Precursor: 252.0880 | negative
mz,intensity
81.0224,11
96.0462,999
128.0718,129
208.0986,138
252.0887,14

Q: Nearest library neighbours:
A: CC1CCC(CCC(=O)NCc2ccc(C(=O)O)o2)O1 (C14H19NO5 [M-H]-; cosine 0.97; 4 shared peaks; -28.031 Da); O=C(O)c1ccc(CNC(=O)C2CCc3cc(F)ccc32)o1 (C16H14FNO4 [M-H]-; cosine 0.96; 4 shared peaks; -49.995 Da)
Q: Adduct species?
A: [M-H]-
Q: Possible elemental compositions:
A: C12H15NO5 (+1.0 ppm), C13H11N5O (-4.3 ppm), C7H16ClN5O3 (+4.4 ppm), C10H12FN5O2 (-8.8 ppm); 10 CHNOPSFCl formulas within 10 ppm
Q: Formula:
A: C12H15NO5
Q: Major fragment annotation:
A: 208.0986 C11H14NO3-; 128.0718 C6H10NO2-; 96.0462 C5H6NO-
Q: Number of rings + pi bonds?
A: 6
Q: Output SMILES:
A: O=C(CC1CCOC1)NCc1ccc(C(=O)O)o1
Q: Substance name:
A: 5-{[2-(oxolan-3-yl)acetamido]methyl}furan-2-carboxylic acid
Q: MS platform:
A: Bruker timsTOF Pro 2
Q: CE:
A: 20 eV
Q: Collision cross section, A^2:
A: 163.4
